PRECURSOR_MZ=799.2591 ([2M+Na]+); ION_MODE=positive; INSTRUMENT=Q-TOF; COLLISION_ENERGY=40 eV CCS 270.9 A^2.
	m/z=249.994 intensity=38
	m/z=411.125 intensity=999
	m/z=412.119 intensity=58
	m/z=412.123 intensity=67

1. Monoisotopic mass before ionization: 388.1358
2. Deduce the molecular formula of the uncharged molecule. C22H20N4OS
